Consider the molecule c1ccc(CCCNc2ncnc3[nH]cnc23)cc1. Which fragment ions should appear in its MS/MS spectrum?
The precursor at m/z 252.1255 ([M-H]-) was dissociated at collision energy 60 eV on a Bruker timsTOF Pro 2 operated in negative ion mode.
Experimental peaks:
tall, over 30%: 117.021 [C5HN4-] 132.032 [C5H2N5-] 133.040 [C5H3N5-]
medium, 5 to 30%: 66.010 90.010 92.026 106.029 107.036 118.029 [C5H2N4-] 119.036 [C5H3N4-] 146.048 [C6H4N5-]
Collision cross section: 164.6
